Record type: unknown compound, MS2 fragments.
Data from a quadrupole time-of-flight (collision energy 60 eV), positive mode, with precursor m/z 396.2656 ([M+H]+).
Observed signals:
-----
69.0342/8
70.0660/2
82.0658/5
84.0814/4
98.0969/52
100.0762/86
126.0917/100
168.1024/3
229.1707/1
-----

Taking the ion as [M+H]+, the neutral mass is 396.2656 - 1.0073 = 395.2583 Da.
35 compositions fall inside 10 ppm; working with C24H33N3O2 (+2.6 ppm; RDBE 10).
Fragment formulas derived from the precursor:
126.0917 C7H12NO+, loss of C17H22N2O
100.0762 C5H10NO+, loss of C19H24N2O
98.0969 C6H12N+, loss of C18H22N2O2
82.0658 C5H8N+, loss of C19H26N2O2
69.0342 C4H5O+, loss of C20H29N3O
Spectrum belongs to 1-{4-[4-(7-ethyl-1H-indol-3-yl)piperidin-1-yl]-4-oxobutan-2-yl}piperidin-2-one (C24H33N3O2); structure given as CCc1cccc2c(C3CCN(C(=O)CC(C)N4CCCCC4=O)CC3)c[nH]c12.
